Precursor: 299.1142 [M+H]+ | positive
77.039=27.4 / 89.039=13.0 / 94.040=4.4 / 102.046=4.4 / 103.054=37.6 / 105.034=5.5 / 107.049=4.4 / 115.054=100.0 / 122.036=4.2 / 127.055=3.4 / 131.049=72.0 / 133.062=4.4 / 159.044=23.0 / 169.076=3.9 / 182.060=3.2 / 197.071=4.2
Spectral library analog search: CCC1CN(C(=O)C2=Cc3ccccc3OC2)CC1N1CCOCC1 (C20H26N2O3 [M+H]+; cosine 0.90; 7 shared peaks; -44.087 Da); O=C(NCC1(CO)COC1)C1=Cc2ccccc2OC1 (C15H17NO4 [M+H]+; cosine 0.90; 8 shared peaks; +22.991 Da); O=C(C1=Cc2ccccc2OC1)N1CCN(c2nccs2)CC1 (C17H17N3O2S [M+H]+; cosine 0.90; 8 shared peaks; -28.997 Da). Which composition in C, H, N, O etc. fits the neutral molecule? C15H14N4O3. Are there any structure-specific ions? 77.039 = phenyl. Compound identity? N-[1-(carbamoylmethyl)-1H-pyrazol-4-yl]-2H-chromene-3-carboxamide. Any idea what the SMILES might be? NC(=O)Cn1cc(NC(=O)C2=Cc3ccccc3OC2)cn1. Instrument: Bruker timsTOF Pro 2. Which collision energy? 60 eV. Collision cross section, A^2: 177.3.
